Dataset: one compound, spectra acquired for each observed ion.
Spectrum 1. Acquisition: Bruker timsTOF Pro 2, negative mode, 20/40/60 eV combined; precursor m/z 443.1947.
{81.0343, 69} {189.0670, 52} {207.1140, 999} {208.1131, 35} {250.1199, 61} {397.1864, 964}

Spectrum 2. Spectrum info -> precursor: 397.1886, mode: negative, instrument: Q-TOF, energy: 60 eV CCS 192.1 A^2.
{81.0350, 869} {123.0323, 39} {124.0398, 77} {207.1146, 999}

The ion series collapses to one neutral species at 398.1965 from 443.1947 as [M+HCOO]-, 398.1959 from 397.1886 as [M-H]-.
Formula:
C21H26N4O4
Give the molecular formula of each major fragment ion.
from the [M+HCOO]- precursor, 397.1864 C21H25N4O4-; 250.1199 C12H16N3O3-; 207.1140 C11H15N2O2-; 189.0670 C10H9N2O2-; 81.0343 C5H5O-
Assigned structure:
CC(=O)Nc1ccc(CNC(=O)N2CCC(NC(=O)c3ccoc3C)CC2)cc1
Compound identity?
N-[(4-acetamidophenyl)methyl]-4-(2-methylfuran-3-amido)piperidine-1-carboxamide
